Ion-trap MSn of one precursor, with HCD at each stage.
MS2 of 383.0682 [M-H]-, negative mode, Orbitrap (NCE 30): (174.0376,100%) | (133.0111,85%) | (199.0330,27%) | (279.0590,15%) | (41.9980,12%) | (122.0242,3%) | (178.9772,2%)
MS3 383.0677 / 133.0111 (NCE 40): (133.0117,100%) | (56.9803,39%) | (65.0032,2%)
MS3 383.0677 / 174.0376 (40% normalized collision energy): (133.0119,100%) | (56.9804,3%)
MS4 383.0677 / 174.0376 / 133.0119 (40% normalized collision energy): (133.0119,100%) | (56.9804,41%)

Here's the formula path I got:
C17H14F3N2O3S-, minus C12H11FN2OS gives C5H3F2O2-
C17H14F3N2O3S-, minus C10H8FNOS gives C7H6F2NO2-
Candidate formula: C17H15F3N2O3S
Translate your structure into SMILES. Cc1nc(-c2ccccc2)c(C(=O)N2CC(C(=O)O)C(C(F)(F)F)C2)s1
